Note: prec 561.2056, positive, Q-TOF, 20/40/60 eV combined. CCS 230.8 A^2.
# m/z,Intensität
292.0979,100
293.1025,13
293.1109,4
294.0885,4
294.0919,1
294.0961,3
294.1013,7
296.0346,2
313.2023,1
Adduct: [2M+Na]+
Neutral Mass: 269.1086
Formula: C13H19NO3S
